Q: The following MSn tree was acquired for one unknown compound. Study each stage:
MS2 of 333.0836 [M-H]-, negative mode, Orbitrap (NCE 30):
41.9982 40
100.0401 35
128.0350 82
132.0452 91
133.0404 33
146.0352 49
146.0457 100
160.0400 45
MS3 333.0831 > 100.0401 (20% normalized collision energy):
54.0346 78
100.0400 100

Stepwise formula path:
C14H13N4O6- -(C10H7N3O4)-> C4H6NO2-
Formula	C14H14N4O6
Smiles	C(CC(NC(=O)Cn1nnc2ccccc2c1=O)C(=O)O)C(=O)O
